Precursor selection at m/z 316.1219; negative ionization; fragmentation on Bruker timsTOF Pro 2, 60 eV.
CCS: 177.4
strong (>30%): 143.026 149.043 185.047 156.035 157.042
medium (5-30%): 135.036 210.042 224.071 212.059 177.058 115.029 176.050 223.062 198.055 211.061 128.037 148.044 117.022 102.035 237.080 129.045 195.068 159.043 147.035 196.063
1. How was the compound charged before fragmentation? [M-H]-
2. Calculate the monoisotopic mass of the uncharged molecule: 317.1288
3. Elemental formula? C15H16FN5O2
4. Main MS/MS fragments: 149.043 C9H6FO-, 148.044 C8H5FN2-, 143.026 C8H3N2O-
5. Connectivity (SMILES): O=C1CCCCC(C(=O)Nc2ccc(-c3nc[nH]n3)cc2F)N1
